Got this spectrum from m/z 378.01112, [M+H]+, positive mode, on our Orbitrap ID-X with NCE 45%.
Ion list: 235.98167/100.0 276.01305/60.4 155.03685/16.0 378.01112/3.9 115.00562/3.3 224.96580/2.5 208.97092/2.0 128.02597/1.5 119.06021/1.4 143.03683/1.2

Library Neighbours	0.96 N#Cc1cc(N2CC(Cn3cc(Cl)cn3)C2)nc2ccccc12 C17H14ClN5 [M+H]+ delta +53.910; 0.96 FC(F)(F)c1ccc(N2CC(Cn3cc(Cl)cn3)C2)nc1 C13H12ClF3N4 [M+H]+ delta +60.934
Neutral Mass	377.0043
Formula	C15H13BrClN5
Fragments	276.01305 C12H11BrN3+; 235.98167 C9H7BrN3+; 155.03685 C7H8ClN2+; 115.00562 C4H4ClN2+
Smiles	Clc1cnn(CC2CN(c3ncc4cc(Br)ccc4n3)C2)c1
